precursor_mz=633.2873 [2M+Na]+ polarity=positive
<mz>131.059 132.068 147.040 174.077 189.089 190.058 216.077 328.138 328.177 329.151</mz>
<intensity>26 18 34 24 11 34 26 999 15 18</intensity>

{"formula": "C14H19N5O3", "smiles": "CCn1cc(OC2COCC2NC(=O)c2n[nH]cc2C)cn1", "instrument": "Bruker timsTOF Pro 2", "collision_energy": "60 eV", "ccs": "240.8"}
